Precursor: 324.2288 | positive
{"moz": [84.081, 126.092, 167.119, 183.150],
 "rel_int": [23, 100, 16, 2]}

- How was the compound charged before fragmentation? [M+H]+
- Candidate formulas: C17H29N3O3 (+2.0 ppm), C15H26FN7 (-5.7 ppm), C17H29F4N (-6.5 ppm), C14H33N3O3S (-8.5 ppm); 15 CHNOPSFCl formulas within 10 ppm
- Which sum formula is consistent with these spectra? C17H29N3O3
- formula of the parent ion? C17H30N3O3+
- Functional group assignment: amide, methoxy, urea, pyrrolidine
- Report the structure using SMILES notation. COC1(CNC(=O)N2CCCC2CN(C(C)=O)C2CC2)CCC1
- What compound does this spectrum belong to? 2-[(N-cyclopropylacetamido)methyl]-N-[(1-methoxycyclobutyl)methyl]pyrrolidine-1-carboxamide
- Which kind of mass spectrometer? Bruker timsTOF Pro 2
- Which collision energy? 40 eV
- Collision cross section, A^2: 178.3
